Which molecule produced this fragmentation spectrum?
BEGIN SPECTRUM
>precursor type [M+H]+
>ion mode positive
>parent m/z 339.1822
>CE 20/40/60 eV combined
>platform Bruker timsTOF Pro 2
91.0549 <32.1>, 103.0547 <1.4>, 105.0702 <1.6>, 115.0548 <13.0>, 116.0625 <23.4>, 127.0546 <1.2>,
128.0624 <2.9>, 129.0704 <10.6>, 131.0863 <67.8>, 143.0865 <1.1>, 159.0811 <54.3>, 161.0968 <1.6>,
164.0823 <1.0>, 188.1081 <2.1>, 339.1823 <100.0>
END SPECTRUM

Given [M+H]+, one obtains M = 339.1822 - 1.0073 = 338.1749 Da.
39 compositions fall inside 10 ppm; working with C19H22N4O2 (+1.9 ppm; RDBE 11).
Identify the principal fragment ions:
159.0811 C11H11O+, loss of C8H12N4O
131.0863 C10H11+, loss of C9H12N4O2
116.0625 C9H8+, loss of C10H15N4O2
115.0548 C9H7+, loss of C10H16N4O2
91.0549 C7H7+, loss of C12H16N4O2; benzyl/tropylium
Fragment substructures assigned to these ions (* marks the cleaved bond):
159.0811 *C(=O)c1cc(C)ccc1C1CC1
131.0863 *c1cc(C)ccc1C1CC1
116.0625 *c1ccc(C2CC2)c(*)c1
115.0548 *c1ccc(C2CC2)c(*)c1
Output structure Cc1ccc(C2CC2)c(C(=O)N2CCC(c3cc(O)nc(N)n3)C2)c1, formula C19H22N4O2.
